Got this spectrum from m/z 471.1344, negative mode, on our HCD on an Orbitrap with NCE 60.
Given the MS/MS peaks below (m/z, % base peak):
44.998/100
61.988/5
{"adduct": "[M+HCOO]-", "neutral_mass": "426.1362", "candidate_formulas": "C21H22N4O4S (0.0 ppm), C12H26Cl2F2N6O4 (+0.3 ppm), C24H18F4N2O (+1.6 ppm), C17H31Cl2F3O2S (-2.8 ppm); 111 CHNOPSFCl formulas within 5 ppm", "formula": "C21H22N4O4S", "rdbe": "13", "smiles": "CC(C)c1nc2ccccc2n1C1CN(S(=O)(=O)c2ccc3oc(=O)n(C)c3c2)C1"}
